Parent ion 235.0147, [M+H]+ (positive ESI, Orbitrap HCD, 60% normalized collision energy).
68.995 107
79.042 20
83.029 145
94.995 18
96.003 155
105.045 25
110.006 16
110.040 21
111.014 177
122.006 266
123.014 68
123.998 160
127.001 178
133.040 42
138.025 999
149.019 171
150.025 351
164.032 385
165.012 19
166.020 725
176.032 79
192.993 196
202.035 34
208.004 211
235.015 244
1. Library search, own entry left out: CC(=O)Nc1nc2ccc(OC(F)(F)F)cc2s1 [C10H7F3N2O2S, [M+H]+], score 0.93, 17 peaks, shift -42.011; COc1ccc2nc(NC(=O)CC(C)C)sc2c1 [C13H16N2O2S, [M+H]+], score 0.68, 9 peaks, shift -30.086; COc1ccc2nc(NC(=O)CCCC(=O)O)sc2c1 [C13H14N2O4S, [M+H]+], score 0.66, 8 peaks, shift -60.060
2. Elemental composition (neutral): C8H5F3N2OS
3. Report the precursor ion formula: C8H6F3N2OS+
4. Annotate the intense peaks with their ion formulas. 166.020 C7H6N2OS+; 150.025 C7H6N2S+; 138.025 C6H6N2S+
5. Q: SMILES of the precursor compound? Nc1nc2ccc(OC(F)(F)F)cc2s1
6. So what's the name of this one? riluzole
